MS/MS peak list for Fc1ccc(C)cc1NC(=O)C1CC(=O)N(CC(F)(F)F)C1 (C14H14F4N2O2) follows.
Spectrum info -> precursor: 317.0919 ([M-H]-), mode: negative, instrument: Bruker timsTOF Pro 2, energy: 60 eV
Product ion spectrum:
ABUNDANT (>30%):
124.0570 132.0458
LESS ABUNDANT (5-30%):
103.9944 104.0501 112.0208 131.0377
CCS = 170.9
